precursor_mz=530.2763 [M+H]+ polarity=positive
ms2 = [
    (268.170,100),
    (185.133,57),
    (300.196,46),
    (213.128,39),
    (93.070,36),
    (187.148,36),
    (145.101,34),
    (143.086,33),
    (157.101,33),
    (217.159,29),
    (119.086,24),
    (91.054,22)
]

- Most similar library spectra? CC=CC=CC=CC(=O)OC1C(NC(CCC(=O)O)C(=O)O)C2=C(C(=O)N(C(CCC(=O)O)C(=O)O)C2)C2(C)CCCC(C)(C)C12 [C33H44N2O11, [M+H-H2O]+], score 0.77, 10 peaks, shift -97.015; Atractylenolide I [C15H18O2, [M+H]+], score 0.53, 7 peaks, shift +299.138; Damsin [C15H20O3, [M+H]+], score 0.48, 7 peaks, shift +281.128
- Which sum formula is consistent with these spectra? C29H39NO8
- Product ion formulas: 300.196 C19H26NO2+, 213.128 C15H17O+, 187.148 C14H19+, 185.133 C14H17+, 157.101 C12H13+, 145.101 C11H13+, 143.086 C11H11+, 93.070 C7H9+
- Based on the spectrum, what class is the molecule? Carboxylic acids and derivatives / Amino acids, peptides, and analogues
- Notes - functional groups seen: carboxylic acid, ester, lactam, methoxy
- Tentative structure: CC=CC=CC=CC(=O)OC1C(OC)C2=C(C(=O)N(C(CCC(=O)O)C(=O)O)C2)C2(C)CCCC(C)(C)C12
- Instrument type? Orbitrap ID-X
- Which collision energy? NCE 60%
